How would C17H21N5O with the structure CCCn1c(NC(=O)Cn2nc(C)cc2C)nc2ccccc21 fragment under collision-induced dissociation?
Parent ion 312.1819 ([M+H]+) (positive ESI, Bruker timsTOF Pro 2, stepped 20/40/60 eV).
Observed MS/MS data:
dominant [30-100%]: [109.076 [C6H9N2+], 134.072 [C7H8N3+], 137.071 [C7H9N2O+], 176.119 [C10H14N3+], 312.183 [C17H22N5O+]]
intermediate [5-30%]: [82.065, 92.050 [C6H6N+], 146.072 [C8H8N3+], 188.119 [C11H14N3+]]
minor [0-5%]: [119.061 [C7H7N2+], 202.098 [C11H12N3O+], 216.114 [C12H14N3O+]]
CCS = 176.1
